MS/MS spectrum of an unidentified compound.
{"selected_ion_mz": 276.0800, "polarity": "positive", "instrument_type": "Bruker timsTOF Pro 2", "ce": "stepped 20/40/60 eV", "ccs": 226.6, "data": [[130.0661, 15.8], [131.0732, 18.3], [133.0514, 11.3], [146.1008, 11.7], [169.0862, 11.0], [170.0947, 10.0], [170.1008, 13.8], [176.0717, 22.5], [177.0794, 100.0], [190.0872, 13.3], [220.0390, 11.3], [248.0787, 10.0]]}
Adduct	[M+H]+
Formula	C13H13N3O2S
Smiles	O=C(O)c1cccc2c1CCCN2Cc1cnns1
Name	1-[(1,2,3-thiadiazol-5-yl)methyl]-1,2,3,4-tetrahydroquinoline-5-carboxylic acid
